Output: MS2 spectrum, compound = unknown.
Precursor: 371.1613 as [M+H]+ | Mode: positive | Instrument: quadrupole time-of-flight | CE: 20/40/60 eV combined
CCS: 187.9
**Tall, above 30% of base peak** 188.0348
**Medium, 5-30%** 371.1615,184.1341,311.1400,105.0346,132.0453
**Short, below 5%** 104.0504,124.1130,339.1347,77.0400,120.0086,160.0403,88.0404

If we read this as [M+H]+, the neutral should be 371.1613 - 1.0073 = 370.1540 Da.
Exam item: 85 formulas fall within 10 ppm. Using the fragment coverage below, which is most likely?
C13H19F5N6O -0.1 ppm, 95%
C13H22N8O3S +1.3 ppm, 100%
C20H22N2O5 +3.1 ppm, 100%
C18H19FN6O2 -3.6 ppm, 99%
C18H24F2N2O2S +3.7 ppm, 100%
Rather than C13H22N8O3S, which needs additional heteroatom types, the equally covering C20H22N2O5 is selected (+3.1 ppm, RDBE 11).
Sub-formulas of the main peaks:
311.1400 C18H19N2O3+, loss of C2H4O2
188.0348 C10H6NO3+, loss of C10H17NO2
184.1341 C10H18NO2+, loss of C10H5NO3
132.0453 C8H6NO+, loss of C12H17NO4
105.0346 C7H5O+, loss of C13H18N2O4
Likely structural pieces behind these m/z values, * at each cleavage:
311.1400 *C1CC2CCCCC2N1C(=O)c1ccc(-c2ccco2)[nH]c1=O
188.0348 *C(=O)c1ccc(-c2ccco2)[nH]c1=O
184.1341 *N1C(C(=O)OC)CC2CCCCC21
Solution: methyl 1-[6-(furan-2-yl)-2-oxo-1,2-dihydropyridine-3-carbonyl]-octahydro-1H-indole-2-carboxylate (C20H22N2O5), SMILES COC(=O)C1CC2CCCCC2N1C(=O)c1ccc(-c2ccco2)[nH]c1=O.
